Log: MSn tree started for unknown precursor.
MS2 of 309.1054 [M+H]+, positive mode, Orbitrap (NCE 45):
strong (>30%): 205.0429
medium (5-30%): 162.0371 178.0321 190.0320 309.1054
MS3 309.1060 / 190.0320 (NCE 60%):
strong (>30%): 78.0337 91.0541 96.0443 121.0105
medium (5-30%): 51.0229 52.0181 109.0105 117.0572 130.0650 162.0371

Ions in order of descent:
C18H17N2OS+, minus C8H9N gives C10H8NOS+
FORMULA	C18H16N2OS
NAME	N-(1-PHENYLETHYL)-6-(THIOPHEN-2-YL)PYRIDINE-3-CARBOXAMIDE
SMILES	CC(NC(=O)c1ccc(-c2cccs2)nc1)c1ccccc1
